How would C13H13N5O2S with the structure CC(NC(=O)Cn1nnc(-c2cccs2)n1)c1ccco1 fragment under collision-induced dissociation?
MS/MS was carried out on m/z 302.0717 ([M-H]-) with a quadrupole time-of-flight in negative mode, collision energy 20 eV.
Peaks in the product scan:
peak;m/z (Th);Abund;label
1;107.9916;999;
2;165.0235;634;C6H5N4S-
3;82.9960;277;C4H3S-
4;151.0082;272;C5H3N4S-
5;123.0019;48;
6;110.0068;37;
Ion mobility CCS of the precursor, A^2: 172.9
